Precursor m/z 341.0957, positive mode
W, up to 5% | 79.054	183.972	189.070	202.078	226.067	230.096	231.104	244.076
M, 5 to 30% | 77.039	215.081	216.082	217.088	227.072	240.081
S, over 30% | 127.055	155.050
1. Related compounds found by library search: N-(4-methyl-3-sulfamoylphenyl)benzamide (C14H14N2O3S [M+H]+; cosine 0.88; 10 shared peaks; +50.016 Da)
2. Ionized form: [M+H]+
3. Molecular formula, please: C18H16N2O3S
4. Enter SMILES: Cc1ccc(NC(=O)c2ccc3ccccc3c2)cc1S(N)(=O)=O
5. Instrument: Bruker timsTOF Pro 2
6. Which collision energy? 60 eV
7. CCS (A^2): 186.0
